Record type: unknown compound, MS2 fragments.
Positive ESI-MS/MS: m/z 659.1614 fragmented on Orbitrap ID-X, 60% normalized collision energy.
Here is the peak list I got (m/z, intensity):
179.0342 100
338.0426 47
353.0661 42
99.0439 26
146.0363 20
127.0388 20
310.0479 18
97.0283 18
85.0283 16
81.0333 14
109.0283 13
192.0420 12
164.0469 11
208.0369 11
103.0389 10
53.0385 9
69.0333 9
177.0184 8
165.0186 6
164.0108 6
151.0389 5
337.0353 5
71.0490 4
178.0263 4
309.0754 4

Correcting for [M+H]+, the parent compound comes out at 659.1614 - 1.0073 = 658.1541 Da.
Formula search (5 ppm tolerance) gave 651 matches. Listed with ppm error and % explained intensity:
C24H30N6O14S +0.1 ppm, 100%
C32H34O11S2 -0.2 ppm, 100%
C31H30O16 +1.1 ppm, 100%
Parsimony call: C31H30O16 (+1.1 ppm, RDBE 17) beats C32H34O11S2, which covers the fragments equally but needs more heteroatom kinds.
So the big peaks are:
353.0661 C19H13O7+, loss of C12H18O9
338.0426 C18H10O7+, loss of C13H21O9
310.0479 C17H10O6+, loss of C14H21O10
179.0342 C9H7O4+, loss of C22H24O12
146.0363 C9H6O2+, loss of C22H25O14
127.0388 C6H7O3+, loss of C25H24O13
99.0439 C5H7O2+, loss of C26H24O14
Explained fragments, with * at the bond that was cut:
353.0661 *Oc1cc2oc(=O)c(Oc3ccc4ccc(=O)oc4c3)cc2cc1OC
338.0426 *Oc1cc2cc(Oc3ccc4ccc(=O)oc4c3)c(=O)oc2cc1O*
146.0363 *c1ccc2ccc(=O)oc2c1
Thus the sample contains HY-N8128 (C31H30O16), drawn as O=c1ccc2ccc(Oc3cc4cc(OC)c(OC5OC(COC(=O)CC(C)(O)CC(=O)O)C(O)C(O)C5O)cc4oc3=O)cc2o1.
